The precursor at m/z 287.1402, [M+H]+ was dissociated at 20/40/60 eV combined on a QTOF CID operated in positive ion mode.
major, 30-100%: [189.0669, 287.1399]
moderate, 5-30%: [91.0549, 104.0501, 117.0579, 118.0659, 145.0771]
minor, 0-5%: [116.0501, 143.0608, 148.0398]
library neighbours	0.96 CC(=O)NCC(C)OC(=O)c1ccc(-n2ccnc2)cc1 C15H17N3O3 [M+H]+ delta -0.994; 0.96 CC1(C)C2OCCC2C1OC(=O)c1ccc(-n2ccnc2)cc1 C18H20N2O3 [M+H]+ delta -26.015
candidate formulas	C10H24Cl2N4O (+0.7 ppm), C14H23O4P (-1.7 ppm), C15H23ClO3 (-2.3 ppm), C16H18N2O3 (+4.1 ppm); 31 CHNOPSFCl formulas within 10 ppm
formula	C16H18N2O3
rdbe	9
smiles	O=C(OCC1CCOCC1)c1ccc(-n2ccnc2)cc1
name	(oxan-4-yl)methyl 4-(1H-imidazol-1-yl)benzoate
